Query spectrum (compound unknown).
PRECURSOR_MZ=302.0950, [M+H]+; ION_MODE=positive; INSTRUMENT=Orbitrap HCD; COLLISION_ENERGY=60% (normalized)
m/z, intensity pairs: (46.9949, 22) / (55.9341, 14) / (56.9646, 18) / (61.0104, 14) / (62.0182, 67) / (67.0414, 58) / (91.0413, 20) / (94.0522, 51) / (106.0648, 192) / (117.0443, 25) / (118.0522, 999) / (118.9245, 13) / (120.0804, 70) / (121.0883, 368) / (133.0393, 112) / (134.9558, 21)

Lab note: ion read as [M+H]+, so M = 302.0950 - 1.0073 = 301.0877 Da.
Considering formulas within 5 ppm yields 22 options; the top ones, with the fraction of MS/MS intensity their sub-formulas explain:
C12H13F2N3O4 +1.0 ppm, 92%
C8H12FN9OS +2.6 ppm, 97%
C15H15N3O2S -2.6 ppm, 97%
C15H12FN3O3 +4.8 ppm, 92%
C8H15N9S2 -4.8 ppm, 91%
Coverage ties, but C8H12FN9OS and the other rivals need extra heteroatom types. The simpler C15H15N3O2S is right (-2.6 ppm; RDBE 10).
Here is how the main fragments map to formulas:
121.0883 C8H11N+, loss of C7H5N2O2S
120.0804 C8H10N+, loss of C7H6N2O2S
118.0522 C7H6N2+, loss of C8H10NO2S
106.0648 C7H8N+, loss of C8H8N2O2S
Substructures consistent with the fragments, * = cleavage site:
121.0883 *Nc1cc(C)ccc1C
120.0804 *Nc1cc(C)ccc1C
118.0522 *c1c[nH]c2ncccc12
Answer: N-(2,5-dimethylphenyl)-1H-pyrrolo[2,3-b]pyridine-3-sulfonamide; C15H15N3O2S; Cc1ccc(C)c(NS(=O)(=O)c2c[nH]c3ncccc23)c1
